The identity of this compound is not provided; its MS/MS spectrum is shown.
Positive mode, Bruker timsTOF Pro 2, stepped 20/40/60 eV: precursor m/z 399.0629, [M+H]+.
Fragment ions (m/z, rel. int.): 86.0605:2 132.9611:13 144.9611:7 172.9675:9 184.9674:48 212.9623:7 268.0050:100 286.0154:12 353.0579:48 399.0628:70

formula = C16H16Cl2N4O4
smiles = CCc1nc(C(=O)N2CCOCC2C(=O)O)nn1-c1c(Cl)cccc1Cl
